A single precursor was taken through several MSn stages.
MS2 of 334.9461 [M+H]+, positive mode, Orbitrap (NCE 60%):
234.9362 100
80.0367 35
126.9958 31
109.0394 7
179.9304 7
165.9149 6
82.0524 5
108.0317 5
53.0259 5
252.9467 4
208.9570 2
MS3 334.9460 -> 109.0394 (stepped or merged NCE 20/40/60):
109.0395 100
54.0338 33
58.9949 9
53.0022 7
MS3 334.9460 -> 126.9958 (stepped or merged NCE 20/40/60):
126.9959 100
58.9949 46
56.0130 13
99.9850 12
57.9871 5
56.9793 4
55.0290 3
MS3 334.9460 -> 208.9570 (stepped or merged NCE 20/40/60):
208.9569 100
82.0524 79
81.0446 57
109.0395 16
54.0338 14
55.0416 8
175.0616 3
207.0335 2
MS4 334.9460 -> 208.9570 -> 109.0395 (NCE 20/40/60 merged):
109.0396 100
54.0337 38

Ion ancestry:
C8H8IN4OS+ -(C3H3IN2S)-> C5H5N2O+
C8H8IN4OS+ -(C4H5IN2)-> C4H3N2OS+
C8H8IN4OS+ -(C4H2N2OS)-> C4H6IN2+
Molecular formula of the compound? C8H7IN4OS. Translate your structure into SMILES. Cn1ncc(I)c1C(=O)Nc1nccs1.
